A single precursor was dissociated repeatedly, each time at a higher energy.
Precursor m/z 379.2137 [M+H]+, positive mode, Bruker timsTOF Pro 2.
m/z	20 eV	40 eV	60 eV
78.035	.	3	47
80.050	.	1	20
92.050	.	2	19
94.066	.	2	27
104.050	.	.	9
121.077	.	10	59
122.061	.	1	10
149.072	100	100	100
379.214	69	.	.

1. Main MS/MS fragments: 149.072 C8H9N2O+, 121.077 C7H9N2+, 94.066 C6H8N+, 92.050 C6H6N+, 80.050 C5H6N+, 78.035 C5H4N+
2. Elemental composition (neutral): C22H26N4O2
3. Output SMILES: COc1ccc2[nH]cc(C3CCN(C(=O)c4cccnc4N(C)C)CC3)c2c1
